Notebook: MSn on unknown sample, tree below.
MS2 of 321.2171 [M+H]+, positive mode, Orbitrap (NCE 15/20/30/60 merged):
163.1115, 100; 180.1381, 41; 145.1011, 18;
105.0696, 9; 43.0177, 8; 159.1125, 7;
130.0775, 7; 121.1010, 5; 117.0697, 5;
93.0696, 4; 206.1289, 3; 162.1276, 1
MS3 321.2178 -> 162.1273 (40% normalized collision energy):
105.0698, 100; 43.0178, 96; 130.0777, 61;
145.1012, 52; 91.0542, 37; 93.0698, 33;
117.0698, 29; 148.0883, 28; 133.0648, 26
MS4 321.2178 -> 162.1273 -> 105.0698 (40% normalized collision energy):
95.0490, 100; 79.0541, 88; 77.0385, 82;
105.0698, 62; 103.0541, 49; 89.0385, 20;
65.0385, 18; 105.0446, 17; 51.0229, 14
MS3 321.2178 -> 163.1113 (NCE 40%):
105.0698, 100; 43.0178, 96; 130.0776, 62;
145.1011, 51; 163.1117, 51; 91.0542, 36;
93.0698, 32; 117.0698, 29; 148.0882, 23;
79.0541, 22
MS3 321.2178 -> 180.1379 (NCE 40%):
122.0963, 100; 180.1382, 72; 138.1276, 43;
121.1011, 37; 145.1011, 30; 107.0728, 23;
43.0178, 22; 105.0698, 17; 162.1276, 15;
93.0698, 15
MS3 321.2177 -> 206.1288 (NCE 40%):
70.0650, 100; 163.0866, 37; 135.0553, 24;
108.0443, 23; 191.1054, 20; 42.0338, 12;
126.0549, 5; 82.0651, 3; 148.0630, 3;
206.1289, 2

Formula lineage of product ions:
C18H29N2O3+ -(C7H13NO3)-> C11H16N+ -(C3H7N)-> C8H9+
C18H29N2O3+ -(C7H14N2O2)-> C11H15O+
C18H29N2O3+ -(C7H11NO2)-> C11H18NO+
{"formula": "C18H28N2O3", "smiles": "Cc1cc2c(o1)CC(C)(C)CC2NC(=O)NC1CCC(O)CC1"}
